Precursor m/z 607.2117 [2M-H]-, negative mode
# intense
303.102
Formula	C12H20N2O5S
Smiles	C1CCN(CCC(=O)N2CCCC(C(=O)O)C2)S1(=O)=O
Name	1-[3-(1,1-dioxo-1lambda6,2-thiazolidin-2-yl)propanoyl]piperidine-3-carboxylic acid
Instrument	Bruker timsTOF Pro 2
Collision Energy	20 eV
Ccs	230.2
